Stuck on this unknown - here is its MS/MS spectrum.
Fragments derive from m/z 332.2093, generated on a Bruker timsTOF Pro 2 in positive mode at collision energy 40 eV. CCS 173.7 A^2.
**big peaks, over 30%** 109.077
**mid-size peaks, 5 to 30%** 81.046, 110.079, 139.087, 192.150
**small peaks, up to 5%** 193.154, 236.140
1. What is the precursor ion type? [M+H]+
2. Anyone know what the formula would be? C17H25N5O2
3. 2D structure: CCn1nccc1CN1CCCCC1c1nnc(C2CCCO2)o1
